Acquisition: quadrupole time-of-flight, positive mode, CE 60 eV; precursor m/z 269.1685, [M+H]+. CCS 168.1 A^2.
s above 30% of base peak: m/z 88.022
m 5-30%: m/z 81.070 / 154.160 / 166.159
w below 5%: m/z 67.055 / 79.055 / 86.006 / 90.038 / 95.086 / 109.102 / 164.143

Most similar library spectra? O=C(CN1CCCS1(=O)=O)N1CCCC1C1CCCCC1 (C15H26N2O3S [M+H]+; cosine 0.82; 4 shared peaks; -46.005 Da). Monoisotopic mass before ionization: 268.1609. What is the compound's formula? C14H24N2OS. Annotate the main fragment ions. 166.159 C11H20N+; 154.160 C10H20N+; 88.022 C3H6NS+. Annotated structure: O=C(C1CSCN1)N1CCC2(CCCCC2)CC1.
